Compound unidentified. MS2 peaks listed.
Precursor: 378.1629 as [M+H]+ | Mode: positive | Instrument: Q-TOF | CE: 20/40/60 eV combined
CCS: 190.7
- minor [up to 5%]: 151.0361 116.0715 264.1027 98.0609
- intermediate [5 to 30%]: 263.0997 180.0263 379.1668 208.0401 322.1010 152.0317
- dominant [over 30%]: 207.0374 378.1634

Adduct [M+H]+ -> M = 378.1629 - 1.0073 = 377.1556 Da
10 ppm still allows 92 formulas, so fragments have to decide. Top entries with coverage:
C19H21F2N3O3 +1.4 ppm, 95%
C17H23F4N3S +2.0 ppm, 92%
C13H22F2N7O2P +4.1 ppm, 95%
Equal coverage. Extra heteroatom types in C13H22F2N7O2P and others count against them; C19H21F2N3O3 stands (+1.4 ppm, RDBE 10).
Fragment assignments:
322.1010 C15H14F2N3O3+, loss of butene (C4H8)
263.0997 C14H13F2N2O+, loss of C5H9NO2
207.0374 C10H5F2N2O+, loss of C9H17NO2
Cleavage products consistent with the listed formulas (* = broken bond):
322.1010 *n1cc(C(=O)N2CCC(C(=O)O)C2)c(-c2ccc(F)cc2F)n1
263.0997 *C(=O)c1cn(C(C)(C)C)nc1-c1ccc(F)cc1F
207.0374 *C(=O)c1cn(*)nc1-c1ccc(F)cc1F
Identified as CC(C)(C)n1cc(C(=O)N2CCC(C(=O)O)C2)c(-c2ccc(F)cc2F)n1 (molecular formula C19H21F2N3O3).
